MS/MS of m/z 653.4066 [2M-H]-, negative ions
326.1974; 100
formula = C18H25N5O
fragments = 326.1974 C18H24N5O-
instrument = Bruker timsTOF Pro 2
collision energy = stepped 20/40/60 eV
ccs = 266.7
